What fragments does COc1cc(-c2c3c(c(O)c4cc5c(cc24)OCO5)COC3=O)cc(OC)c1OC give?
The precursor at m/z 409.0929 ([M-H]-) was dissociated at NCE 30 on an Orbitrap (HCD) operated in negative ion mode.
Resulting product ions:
S, above 30% of base peak: [335.0542, 335.0925, 349.0705, 350.0781, 409.0915]
M, 5-30%: [320.0677, 364.0940, 394.0681]
